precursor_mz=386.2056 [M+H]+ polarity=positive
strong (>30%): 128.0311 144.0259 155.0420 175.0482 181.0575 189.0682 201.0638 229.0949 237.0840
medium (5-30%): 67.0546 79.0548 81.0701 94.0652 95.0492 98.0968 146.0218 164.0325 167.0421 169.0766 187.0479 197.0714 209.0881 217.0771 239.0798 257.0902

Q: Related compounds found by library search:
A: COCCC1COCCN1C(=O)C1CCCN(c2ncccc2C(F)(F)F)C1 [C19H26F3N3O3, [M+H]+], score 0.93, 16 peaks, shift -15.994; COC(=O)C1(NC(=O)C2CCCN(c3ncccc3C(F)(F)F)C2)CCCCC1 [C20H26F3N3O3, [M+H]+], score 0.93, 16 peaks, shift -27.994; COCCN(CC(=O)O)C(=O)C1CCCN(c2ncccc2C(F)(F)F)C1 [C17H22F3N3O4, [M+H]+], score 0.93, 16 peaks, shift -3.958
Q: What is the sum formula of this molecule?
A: C19H26F3N3O2
Q: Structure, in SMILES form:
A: COC1CCCCC1NC(=O)C1CCCN(c2ncccc2C(F)(F)F)C1
Q: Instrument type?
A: Bruker timsTOF Pro 2
Q: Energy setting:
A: 60 eV
Q: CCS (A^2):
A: 188.0
